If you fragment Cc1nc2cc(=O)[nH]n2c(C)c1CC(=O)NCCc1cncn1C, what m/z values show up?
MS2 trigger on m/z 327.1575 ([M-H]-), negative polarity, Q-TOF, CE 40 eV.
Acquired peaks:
BIG PEAKS (over 30%): 121.077 148.087 [C8H10N3-] 176.082 [C9H10N3O-]
MID-SIZE PEAKS (5 to 30%): 158.073 [C9H8N3-] 161.062 312.130 327.159 [C16H19N6O2-]
CCS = 175.4
